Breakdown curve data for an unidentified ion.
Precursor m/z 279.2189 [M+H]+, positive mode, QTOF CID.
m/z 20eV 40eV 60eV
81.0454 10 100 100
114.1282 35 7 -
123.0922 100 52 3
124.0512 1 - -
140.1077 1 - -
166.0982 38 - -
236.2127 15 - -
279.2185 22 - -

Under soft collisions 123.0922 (C7H11N2+) leads; under hard collisions 81.0454 (C4H5N2+) leads.
- What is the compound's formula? C15H26N4O
- What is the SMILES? CCC1(CC)CN(C(=O)NCc2ccn(C(C)C)n2)C1
